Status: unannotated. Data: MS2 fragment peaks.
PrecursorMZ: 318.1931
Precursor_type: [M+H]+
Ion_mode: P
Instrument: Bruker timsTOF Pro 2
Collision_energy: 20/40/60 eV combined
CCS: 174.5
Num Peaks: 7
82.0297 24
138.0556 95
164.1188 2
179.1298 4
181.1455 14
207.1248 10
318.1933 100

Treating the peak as [M+H]+ leaves a neutral of 318.1931 - 1.0073 = 317.1858 Da.
10 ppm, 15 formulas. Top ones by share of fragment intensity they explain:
C13H24FN5O3 -1.6 ppm, 100%
C16H23N5O2 +2.0 ppm, 100%
C14H28N3O3P -3.2 ppm, 100%
Rather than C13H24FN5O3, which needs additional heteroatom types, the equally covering C16H23N5O2 is selected (+2.0 ppm, RDBE 8).
With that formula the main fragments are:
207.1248 C10H15N4O+, loss of C6H9NO
181.1455 C9H17N4+, loss of C7H7NO2
179.1298 C9H15N4+, loss of C7H9NO2
138.0556 C7H8NO2+, loss of C9H16N4
82.0297 C4H4NO+, loss of C12H20N4O
All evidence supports C16H23N5O2 with the connectivity CCc1nc(C2CCN(C(=O)c3c(C)noc3CC)CC2)n[nH]1.
